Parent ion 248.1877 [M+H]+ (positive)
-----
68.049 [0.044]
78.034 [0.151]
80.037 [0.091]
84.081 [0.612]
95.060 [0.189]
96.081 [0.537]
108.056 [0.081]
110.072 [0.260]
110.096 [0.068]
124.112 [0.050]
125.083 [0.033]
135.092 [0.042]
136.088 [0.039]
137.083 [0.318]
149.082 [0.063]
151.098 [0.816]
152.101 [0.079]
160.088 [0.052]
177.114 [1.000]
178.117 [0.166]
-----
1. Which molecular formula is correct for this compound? C13H21N5
2. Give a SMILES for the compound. Cc1nnc(N2CCC(N3CCCC3)C2)nc1C
3. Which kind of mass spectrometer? Bruker timsTOF Pro 2
4. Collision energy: 40 eV
5. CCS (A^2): 157.4
